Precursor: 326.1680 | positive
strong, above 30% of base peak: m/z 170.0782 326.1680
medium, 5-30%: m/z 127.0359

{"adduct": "[M+H]+", "candidate_formulas": "C16H21F2N3O2 (+1.7 ppm), C16H24FN3OS (-5.2 ppm), C15H29Cl2NO2 (+9.8 ppm); 30 CHNOPSFCl formulas within 10 ppm", "formula": "C16H21F2N3O2", "smiles": "CN(CC(=O)N1CCCC(C(N)=O)C1)Cc1ccc(F)cc1F", "instrument": "Bruker timsTOF Pro 2", "collision_energy": "20 eV", "ccs": "172.9"}
